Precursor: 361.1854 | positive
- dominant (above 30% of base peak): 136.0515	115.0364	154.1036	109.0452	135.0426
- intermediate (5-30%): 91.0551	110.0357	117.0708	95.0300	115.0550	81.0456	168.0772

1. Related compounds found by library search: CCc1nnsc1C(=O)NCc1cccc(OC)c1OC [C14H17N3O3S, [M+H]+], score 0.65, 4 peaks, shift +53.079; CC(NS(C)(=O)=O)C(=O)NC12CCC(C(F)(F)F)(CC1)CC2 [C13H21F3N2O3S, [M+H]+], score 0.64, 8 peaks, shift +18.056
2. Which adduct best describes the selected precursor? [M+H]+
3. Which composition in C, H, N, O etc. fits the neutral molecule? C16H23F3N4O2
4. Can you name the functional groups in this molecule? methoxy; urea; piperidine; pyrazole; trifluoromethyl
5. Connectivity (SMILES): COCCn1ccc(NC(=O)N2CCC(C(F)(F)F)C3(CCC3)C2)n1
6. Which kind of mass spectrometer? Bruker timsTOF Pro 2
7. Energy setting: 60 eV
8. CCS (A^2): 182.7
